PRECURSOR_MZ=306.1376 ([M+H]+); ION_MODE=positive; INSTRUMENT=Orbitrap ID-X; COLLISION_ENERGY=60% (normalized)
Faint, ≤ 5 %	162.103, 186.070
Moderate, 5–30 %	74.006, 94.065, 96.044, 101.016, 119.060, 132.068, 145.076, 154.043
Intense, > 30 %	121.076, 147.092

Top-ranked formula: C14H19N5OS. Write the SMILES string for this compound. COCCc1nsc(N2CCN(c3ccccn3)CC2)n1.
